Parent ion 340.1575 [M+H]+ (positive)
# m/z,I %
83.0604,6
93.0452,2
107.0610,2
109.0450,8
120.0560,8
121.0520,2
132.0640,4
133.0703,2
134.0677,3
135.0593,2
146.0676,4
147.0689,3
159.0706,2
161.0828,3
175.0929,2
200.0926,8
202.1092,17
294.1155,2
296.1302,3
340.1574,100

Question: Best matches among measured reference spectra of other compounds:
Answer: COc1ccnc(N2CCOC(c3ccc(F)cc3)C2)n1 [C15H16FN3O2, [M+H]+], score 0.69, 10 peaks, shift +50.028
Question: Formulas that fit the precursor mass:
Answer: C18H18FN5O (+2.0 ppm), C7H21ClF3N9O (-2.2 ppm), C12H23ClFN5O3 (+8.5 ppm), C17H26ClN3S (-9.9 ppm), C18H23F2NOS (+10.0 ppm); 43 CHNOPSFCl formulas within 10 ppm
Question: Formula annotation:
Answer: C18H18FN5O
Question: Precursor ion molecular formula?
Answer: C18H19FN5O+
Question: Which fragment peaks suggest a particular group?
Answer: 109.0450 = fluorobenzyl
Question: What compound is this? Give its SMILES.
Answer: Cc1ccn(-c2ccc(N3CCOC(c4cccc(F)c4)C3)nn2)n1
Question: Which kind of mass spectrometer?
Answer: Bruker timsTOF Pro 2
Question: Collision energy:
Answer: 20/40/60 eV combined
Question: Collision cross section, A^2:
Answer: 185.0
